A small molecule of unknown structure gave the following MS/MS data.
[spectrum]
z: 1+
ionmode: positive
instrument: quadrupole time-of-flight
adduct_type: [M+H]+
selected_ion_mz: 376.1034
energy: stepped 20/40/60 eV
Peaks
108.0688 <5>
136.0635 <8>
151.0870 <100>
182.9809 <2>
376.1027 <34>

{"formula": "C18H22BrN3O", "smiles": "CC(C)c1cc(C(=O)N2CCCc3c(Br)cccc3C2)nn1C"}
